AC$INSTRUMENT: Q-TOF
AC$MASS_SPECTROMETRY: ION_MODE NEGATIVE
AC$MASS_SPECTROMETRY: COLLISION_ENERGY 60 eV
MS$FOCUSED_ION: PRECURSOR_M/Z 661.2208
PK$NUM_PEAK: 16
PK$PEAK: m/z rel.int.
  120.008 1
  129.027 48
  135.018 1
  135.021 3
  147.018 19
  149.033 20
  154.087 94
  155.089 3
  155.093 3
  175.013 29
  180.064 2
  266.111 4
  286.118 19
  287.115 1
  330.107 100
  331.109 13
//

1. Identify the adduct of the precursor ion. [2M-H]-
2. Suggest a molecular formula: C14H16F3N3O3
3. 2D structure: O=C(O)C1CC12CCN(C(=O)Cn1ccc(C(F)(F)F)n1)CC2
